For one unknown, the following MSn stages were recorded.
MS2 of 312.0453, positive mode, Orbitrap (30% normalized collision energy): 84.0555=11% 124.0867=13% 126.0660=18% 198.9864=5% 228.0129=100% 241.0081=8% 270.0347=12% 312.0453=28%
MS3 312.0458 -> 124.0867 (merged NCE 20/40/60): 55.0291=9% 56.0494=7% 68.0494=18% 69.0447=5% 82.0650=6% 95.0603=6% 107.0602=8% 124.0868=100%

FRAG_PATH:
C11H15BrN5O+ -(C5H5BrN2O)-> C6H10N3+
{"adduct": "[M+H]+", "formula": "C11H14BrN5O", "smiles": "Cc1nc(CN2CC(Cn3cc(Br)cn3)C2)no1", "name": "3-({3-[(4-bromo-1H-pyrazol-1-yl)methyl]azetidin-1-yl}methyl)-5-methyl-1,2,4-oxadiazole"}
